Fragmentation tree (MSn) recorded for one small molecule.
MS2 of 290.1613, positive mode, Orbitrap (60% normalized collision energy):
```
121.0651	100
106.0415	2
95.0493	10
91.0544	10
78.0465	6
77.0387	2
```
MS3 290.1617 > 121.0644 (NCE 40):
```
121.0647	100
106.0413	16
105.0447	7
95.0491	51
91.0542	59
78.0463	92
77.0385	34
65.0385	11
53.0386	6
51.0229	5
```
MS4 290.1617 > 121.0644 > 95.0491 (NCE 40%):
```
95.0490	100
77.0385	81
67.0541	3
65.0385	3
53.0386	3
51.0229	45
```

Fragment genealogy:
C14H20N5O2+ -(C6H11N5O)-> C8H9O+ -(C2H2)-> C6H7O+
1. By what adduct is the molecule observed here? [M+H]+
2. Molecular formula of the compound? C14H19N5O2
3. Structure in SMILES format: C1COCCN(c2nnnn2Cc2ccc(OC)cc2)C1
